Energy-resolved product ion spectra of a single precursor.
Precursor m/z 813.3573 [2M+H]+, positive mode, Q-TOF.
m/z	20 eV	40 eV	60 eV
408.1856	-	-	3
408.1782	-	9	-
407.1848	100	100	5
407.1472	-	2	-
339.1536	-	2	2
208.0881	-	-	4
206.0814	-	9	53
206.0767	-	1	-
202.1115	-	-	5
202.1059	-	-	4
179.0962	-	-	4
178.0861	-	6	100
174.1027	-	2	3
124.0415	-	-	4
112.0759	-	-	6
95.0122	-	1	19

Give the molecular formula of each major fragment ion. 206.0814 C11H12NO3+, 178.0861 C10H12NO2+, 95.0122 C5H3O2+. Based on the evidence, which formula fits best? C21H22N6O3. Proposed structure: C1CC1n1nnnc1-c1cccc(NC(=O)C2CCN(C(=O)c3ccco3)CC2)c1.
